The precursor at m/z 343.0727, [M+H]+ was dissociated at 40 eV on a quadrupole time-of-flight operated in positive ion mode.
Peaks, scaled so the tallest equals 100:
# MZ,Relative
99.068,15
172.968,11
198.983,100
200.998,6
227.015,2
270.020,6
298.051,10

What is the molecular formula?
C14H16Cl2N4O2
Groups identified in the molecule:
amide, tertiary amine, pyridine, morpholine, imidazole, aryl chloride
Output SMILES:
CC1OCCN(Cc2cn3cc(Cl)cc(Cl)c3n2)C1C(N)=O
